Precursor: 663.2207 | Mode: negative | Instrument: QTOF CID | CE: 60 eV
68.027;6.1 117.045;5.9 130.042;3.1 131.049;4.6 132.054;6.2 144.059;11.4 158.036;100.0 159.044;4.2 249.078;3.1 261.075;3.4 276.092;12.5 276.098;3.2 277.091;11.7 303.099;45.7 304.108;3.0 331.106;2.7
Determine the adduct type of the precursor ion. [2M-H]-
So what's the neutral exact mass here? 332.1134
Determine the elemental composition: C16H12N8O
Elucidated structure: O=C(Nc1cccc(-n2cnnn2)c1)c1ccc(-n2cncn2)cc1
